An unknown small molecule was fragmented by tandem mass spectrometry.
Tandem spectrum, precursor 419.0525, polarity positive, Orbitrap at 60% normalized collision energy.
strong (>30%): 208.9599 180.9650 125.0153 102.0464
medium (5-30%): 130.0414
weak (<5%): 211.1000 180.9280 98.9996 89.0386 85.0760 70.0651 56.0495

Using [M+H]+, the arithmetic 419.0525 - 1.0073 gives 418.0452 Da for M.
Allowing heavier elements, C20H20BrClN2O fits at +1.1 ppm (RDBE 11).
Assigned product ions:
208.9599 C9H6BrO+, loss of C11H15ClN2
180.9650 C8H6Br+, loss of C12H15ClN2O
125.0153 C7H6Cl+, loss of C13H15BrN2O; chlorobenzyl
102.0464 C8H6+, loss of C12H15BrClN2O
85.0760 C4H9N2+, loss of C16H12BrClO
Cleavage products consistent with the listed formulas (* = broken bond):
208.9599 *C(=O)C=Cc1ccc(Br)cc1
180.9650 *C=Cc1ccc(Br)cc1
125.0153 *Cc1ccc(Cl)cc1
102.0464 *C=Cc1ccc(*)cc1
The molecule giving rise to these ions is O=C(C=Cc1ccc(Br)cc1)N1CCN(Cc2ccc(Cl)cc2)CC1 (C20H20BrClN2O).
A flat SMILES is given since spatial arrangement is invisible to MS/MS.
